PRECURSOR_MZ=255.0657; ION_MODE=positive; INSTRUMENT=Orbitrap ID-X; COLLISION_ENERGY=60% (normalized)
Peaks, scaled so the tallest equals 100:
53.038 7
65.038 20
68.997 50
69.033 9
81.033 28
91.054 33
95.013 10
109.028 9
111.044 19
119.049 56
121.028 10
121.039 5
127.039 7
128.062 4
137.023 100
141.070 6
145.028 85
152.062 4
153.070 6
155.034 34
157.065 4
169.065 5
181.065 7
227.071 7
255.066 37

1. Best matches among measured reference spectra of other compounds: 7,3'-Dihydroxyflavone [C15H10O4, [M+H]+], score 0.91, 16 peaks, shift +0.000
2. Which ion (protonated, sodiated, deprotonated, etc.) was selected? [M+H]+
3. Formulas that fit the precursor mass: C7H12ClFN4O3 (+0.9 ppm), C15H10O4 (+2.0 ppm), C13H12F2OS (+2.9 ppm); 13 CHNOPSFCl formulas within 5 ppm
4. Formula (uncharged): C15H10O4
5. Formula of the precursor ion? C15H11O4+
6. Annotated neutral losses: CO (carbon monoxide) to 227.071
7. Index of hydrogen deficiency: 11
8. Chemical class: Phenylpropanoids and polyketides > Flavonoids > Flavones
9. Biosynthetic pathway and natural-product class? Shikimates and Phenylpropanoids / Flavonoids / Flavones
10. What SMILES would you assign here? O=c1cc(-c2ccc(O)cc2)oc2cc(O)ccc12
11. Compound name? 7,4'-Dihydroxyflavone
